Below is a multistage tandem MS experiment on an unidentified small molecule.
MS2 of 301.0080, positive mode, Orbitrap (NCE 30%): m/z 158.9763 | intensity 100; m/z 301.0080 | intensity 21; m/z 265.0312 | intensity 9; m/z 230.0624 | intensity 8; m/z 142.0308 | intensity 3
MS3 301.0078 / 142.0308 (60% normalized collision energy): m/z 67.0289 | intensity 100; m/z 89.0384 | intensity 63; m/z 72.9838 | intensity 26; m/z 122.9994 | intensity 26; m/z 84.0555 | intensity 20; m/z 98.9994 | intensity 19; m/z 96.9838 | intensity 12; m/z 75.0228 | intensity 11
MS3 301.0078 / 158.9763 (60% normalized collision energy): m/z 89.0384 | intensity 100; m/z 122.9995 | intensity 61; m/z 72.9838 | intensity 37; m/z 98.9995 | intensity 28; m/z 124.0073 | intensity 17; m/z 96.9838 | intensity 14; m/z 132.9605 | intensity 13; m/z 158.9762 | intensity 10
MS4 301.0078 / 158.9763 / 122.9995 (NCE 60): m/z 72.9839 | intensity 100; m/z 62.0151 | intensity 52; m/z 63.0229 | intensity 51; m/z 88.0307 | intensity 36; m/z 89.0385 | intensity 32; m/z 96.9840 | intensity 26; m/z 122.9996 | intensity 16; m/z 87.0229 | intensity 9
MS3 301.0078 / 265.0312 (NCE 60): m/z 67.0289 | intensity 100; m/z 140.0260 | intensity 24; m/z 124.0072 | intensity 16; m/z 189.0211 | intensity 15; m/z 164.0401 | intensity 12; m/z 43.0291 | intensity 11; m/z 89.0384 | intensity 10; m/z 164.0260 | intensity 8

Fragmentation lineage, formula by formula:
C11H11Cl2N4S+, minus C7H5Cl2 gives C4H6N4S+
C11H11Cl2N4S+, minus C4H6N4S gives C7H5Cl2+, minus ClH gives C7H4Cl+
C11H11Cl2N4S+, minus ClH gives C11H10ClN4S+
Question: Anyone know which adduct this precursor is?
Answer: [M+H]+
Question: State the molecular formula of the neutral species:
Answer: C11H10Cl2N4S
Question: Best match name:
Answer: 2-[(3,4-dichlorobenzyl)sulfanyl]-4,6-pyrimidinediamine
Question: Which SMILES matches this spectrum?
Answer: Nc1cc(N)nc(SCc2ccc(Cl)c(Cl)c2)n1
